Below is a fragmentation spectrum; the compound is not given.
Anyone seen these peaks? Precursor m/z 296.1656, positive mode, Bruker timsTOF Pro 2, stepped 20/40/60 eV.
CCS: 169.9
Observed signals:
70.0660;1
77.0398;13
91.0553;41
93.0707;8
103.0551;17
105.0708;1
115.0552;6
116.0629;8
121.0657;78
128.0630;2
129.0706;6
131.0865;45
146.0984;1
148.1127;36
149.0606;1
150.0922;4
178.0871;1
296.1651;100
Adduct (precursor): [M+H]+. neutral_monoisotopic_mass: 295.1572. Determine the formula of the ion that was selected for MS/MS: C19H22NO2+. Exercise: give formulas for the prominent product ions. 148.1127 C10H14N+; 131.0865 C10H11+; 121.0657 C8H9O+; 116.0629 C9H8+; 103.0551 C8H7+; 93.0707 C7H9+; 91.0553 C7H7+; 77.0398 C6H5+. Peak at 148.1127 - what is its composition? C10H14N+. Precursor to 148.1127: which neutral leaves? C9H8O2. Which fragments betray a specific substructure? 91.0553 = benzyl/tropylium, 77.0398 = phenyl. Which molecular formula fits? C19H21NO2. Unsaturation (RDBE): 10. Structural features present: amide, phenol, benzene ring, pyrrolidine. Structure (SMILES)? c1(C2CCCN2C(=O)C(C)c2cccc(O)c2)ccccc1.
